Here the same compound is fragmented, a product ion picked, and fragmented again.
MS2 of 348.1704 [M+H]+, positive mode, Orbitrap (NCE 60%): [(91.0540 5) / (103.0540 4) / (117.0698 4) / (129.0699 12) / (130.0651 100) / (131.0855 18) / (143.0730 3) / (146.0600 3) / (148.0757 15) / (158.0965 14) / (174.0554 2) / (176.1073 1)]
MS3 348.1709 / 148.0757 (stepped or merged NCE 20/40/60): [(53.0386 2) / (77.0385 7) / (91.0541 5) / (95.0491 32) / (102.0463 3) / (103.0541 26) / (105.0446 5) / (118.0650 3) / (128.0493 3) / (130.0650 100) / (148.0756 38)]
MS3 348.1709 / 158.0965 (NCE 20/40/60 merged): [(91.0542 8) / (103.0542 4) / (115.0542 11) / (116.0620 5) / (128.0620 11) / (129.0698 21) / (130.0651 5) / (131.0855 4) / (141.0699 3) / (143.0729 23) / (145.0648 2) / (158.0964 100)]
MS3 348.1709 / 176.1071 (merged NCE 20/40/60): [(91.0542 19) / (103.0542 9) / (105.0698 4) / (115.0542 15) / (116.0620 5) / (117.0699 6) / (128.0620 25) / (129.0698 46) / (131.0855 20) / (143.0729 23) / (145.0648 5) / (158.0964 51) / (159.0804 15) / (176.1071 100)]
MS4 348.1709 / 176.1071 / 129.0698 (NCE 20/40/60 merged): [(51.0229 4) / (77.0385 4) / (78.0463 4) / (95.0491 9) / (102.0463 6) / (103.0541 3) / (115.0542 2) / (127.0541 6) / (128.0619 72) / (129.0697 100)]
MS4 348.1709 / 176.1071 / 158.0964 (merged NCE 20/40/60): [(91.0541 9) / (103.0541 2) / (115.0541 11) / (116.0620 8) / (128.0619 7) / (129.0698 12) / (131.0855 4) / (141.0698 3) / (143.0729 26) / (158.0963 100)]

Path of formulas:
C21H22N3O2+, minus C12H12N2O gives C9H10NO+
C21H22N3O2+, minus C10H10N2O2 gives C11H12N+
C21H22N3O2+, minus C10H8N2O gives C11H14NO+, minus CH5NO gives C10H9+
C21H22N3O2+, minus C10H8N2O gives C11H14NO+, minus H2O gives C11H12N+
FORMULA: C21H21N3O2
SMILES: O=C(NCc1cccc2cc[nH]c12)N1CCC2(C1)OCc1ccccc12
